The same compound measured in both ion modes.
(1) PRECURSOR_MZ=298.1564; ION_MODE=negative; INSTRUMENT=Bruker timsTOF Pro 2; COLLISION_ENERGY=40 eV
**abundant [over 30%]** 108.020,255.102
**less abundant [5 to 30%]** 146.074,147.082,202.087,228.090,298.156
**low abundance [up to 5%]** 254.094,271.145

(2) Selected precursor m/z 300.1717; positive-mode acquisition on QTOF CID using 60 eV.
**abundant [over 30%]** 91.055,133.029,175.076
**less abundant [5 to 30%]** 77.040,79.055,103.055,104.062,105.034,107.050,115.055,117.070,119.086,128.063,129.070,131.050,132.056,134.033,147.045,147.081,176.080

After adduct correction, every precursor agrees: 299.1637 from 298.1564 as [M-H]-, 299.1644 from 300.1717 as [M+H]+.
FORMULA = C17H21N3O2
FRAGMENTS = from the [M+H]+ precursor, 175.076 C11H11O2+, 133.029 C8H5O2+, 132.056 C7H6N3+, 91.055 C7H7+, 77.040 C6H5+
NAME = 2,2-dimethyl-N-[1-(propan-2-yl)-1H-pyrazol-4-yl]-2,3-dihydro-1-benzofuran-5-carboxamide
SMILES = CC(C)n1cc(NC(=O)c2ccc3c(c2)CC(C)(C)O3)cn1
